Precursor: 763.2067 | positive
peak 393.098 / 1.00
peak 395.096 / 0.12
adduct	[2M+Na]+
neutral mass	370.1084
formula	C20H19ClN2O3
instrument	Bruker timsTOF Pro 2
collision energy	40 eV
ccs	257.9
